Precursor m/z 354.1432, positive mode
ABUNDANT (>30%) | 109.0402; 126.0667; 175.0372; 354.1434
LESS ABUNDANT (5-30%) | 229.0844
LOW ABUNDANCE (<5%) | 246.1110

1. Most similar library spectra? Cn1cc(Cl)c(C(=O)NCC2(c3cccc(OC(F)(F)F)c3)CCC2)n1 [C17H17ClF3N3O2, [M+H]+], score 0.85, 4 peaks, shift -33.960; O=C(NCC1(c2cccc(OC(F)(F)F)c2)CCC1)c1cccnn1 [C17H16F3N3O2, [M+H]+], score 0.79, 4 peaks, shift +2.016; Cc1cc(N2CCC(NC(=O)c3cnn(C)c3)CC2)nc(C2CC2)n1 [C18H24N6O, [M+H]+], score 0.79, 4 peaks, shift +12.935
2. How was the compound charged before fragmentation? [M+H]+
3. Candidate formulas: C14H19F4N3O3 (-0.9 ppm), C17H18F3N3O2 (+2.3 ppm), C9H22F3N5O4S (+4.1 ppm), C16H24N3O2PS (+9.2 ppm); 68 CHNOPSFCl formulas within 10 ppm
4. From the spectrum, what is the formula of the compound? C17H18F3N3O2
5. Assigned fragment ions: 229.0844 C12H12F3O+, 175.0372 C8H6F3O+, 126.0667 C5H8N3O+
6. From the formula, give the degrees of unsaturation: 9
7. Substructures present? amide, benzene ring, pyrazole, trifluoromethyl
8. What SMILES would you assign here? c1(OC(F)(F)F)cccc(C2(CNC(=O)c3n[nH]cc3C)CCC2)c1
9. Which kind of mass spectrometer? Bruker timsTOF Pro 2
10. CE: 20 eV
11. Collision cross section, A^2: 175.5
